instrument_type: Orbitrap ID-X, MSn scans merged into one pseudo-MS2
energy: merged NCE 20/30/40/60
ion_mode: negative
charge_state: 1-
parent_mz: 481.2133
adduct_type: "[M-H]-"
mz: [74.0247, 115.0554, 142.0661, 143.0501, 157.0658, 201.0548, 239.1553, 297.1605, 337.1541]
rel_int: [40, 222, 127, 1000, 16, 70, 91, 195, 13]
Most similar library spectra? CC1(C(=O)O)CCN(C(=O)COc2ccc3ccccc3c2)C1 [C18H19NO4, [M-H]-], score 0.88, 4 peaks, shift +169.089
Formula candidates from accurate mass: C30H30N2O4 (0.0 ppm), C28H32F2N2OS (+0.5 ppm), C15H28F6N8O3 (+3.6 ppm); 114 CHNOPSFCl formulas within 5 ppm
Assigned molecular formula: C30H30N2O4
What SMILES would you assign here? O=C(COc1ccc2ccccc2c1)NC1CCCCC1NC(=O)COc1ccc2ccccc2c1
